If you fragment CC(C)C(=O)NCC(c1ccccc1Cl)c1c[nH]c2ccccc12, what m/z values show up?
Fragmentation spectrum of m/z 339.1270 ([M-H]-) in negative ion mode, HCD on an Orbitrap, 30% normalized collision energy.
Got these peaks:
{"peakList": [[86.0608, 15, "C4H8NO-"], [132.0452, 16], [227.1181, 40, "C14H15N2O-"], [239.0495, 68], [254.0370, 26], [339.1260, 100, "C20H20ClN2O-"]]}
